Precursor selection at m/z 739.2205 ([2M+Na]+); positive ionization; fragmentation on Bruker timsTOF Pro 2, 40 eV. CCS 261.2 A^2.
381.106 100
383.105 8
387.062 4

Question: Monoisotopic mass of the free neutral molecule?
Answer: 358.1163
Question: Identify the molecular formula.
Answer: C16H20F2N2O3S
